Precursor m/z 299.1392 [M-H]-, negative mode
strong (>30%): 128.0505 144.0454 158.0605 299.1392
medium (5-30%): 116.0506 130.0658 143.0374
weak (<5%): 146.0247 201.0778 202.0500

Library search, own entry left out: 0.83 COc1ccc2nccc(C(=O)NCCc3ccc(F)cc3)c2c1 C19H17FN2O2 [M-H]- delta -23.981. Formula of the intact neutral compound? C17H20N2O3. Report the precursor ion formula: C17H19N2O3-. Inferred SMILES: COc1ccc2nccc(C(=O)NCC3CCOCC3)c2c1. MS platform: Orbitrap ID-X, MSn scans merged into one pseudo-MS2. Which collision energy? merged NCE 20/30/40/45/60.
